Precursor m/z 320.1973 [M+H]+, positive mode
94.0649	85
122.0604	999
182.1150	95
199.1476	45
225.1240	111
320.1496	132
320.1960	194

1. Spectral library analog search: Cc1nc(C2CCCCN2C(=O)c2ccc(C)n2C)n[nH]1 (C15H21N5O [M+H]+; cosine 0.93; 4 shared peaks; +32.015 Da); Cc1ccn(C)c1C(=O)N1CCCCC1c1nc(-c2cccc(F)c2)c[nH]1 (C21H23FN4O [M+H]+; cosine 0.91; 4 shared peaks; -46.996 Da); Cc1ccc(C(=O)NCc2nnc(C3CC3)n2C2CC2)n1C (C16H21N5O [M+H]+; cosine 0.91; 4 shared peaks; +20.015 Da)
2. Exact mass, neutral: 319.1896
3. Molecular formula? C17H25N3O3
4. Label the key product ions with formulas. 225.1240 C11H17N2O3+, 122.0604 C7H8NO+, 94.0649 C6H8N+
5. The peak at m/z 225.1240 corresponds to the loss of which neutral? C6H9N
6. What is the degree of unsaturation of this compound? 7
7. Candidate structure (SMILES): C1(C(N)=O)CCOC1C1CCN(C(=O)c2ccc(C)n2C)CC1
8. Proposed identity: (2R,3S)-2-[1-(1,5-dimethyl-1H-pyrrole-2-carbonyl)piperidin-4-yl]oxolane-3-carboxamide
9. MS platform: Bruker timsTOF Pro 2
10. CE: 20 eV
11. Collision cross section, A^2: 172.7
